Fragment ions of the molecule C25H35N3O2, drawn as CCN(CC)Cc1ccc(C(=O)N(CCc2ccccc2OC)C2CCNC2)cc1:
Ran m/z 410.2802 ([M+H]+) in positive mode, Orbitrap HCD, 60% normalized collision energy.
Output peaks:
strong (>30%): 105.0332 [C7H5O+]
medium (5-30%): 135.0802 [C9H11O+] 190.1228 [C12H16NO+] 91.0539 [C7H7+] 118.0649 [C8H8N+] 105.0696 [C8H9+] 146.0962 [C10H12N+] 95.0488 [C6H7O+] 117.0696 [C9H9+] 85.0882 [C5H11N+] 162.0912 [C10H12NO+] 146.0600 [C9H8NO+]
